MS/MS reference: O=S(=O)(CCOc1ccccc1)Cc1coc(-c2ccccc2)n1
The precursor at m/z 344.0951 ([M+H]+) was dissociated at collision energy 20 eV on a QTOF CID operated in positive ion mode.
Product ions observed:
medium (5–30 %): [103.055 [C8H7+] 130.066 [C9H8N+]]
tall (> 30 %): [158.060 [C10H8NO+] 344.096 [C18H18NO4S+]]
